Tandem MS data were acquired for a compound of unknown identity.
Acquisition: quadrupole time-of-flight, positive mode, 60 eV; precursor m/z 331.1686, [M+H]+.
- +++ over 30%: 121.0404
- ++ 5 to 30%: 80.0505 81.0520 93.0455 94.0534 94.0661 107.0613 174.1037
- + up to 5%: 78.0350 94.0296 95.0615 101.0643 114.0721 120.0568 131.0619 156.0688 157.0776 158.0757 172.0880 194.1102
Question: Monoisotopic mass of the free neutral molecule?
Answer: 330.1604
Question: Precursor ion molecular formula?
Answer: C16H20FN6O+
Question: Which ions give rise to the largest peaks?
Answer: 174.1037 C7H13FN3O+; 157.0776 C7H10FN2O+; 121.0404 C6H5N2O+; 114.0721 C6H9FN+; 101.0643 C5H8FN+
Question: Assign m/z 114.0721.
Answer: C6H9FN+
Question: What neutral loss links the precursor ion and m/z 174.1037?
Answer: C9H7N3
Question: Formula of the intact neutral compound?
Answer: C16H19FN6O
Question: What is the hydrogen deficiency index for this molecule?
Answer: 10
Question: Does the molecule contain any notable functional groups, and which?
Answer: tertiary amine; urea; pyridine; pyrrolidine; pyrimidine
Question: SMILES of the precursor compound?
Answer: O=C(NCC1CC(F)CN1Cc1ncccn1)Nc1cccnc1
